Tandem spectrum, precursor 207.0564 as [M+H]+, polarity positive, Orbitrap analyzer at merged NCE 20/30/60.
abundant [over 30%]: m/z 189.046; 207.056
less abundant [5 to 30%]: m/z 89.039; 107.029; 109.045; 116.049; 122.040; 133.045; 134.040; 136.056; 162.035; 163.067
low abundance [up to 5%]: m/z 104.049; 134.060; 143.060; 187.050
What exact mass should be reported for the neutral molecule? 206.0492. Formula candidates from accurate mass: C10H7FN2O2 (-0.2 ppm), C11H11O2P (-2.6 ppm), C5H8ClFN6 (+4.0 ppm), C5H10F4N2S (-4.7 ppm); 6 CHNOPSFCl formulas within 5 ppm. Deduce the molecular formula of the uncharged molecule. C10H7FN2O2. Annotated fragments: 189.046 C10H6FN2O+, 187.050 C10H7N2O2+, 163.067 C9H8FN2+, 143.060 C9H7N2+, 109.045 C7H6F+. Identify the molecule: 3-(2-FLUOROPHENYL)-1H-PYRAZOLE-4-CARBOXYLIC ACID. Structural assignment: O=C(O)c1cn[nH]c1-c1ccccc1F.
